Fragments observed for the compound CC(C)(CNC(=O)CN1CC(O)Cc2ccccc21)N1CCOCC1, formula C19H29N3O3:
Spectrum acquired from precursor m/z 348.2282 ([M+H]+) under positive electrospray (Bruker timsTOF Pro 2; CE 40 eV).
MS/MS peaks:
261.160 → 5
243.150 → 7
162.092 → 100
144.082 → 31
132.082 → 8
130.066 → 3
88.076 → 7
CCS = 178.6
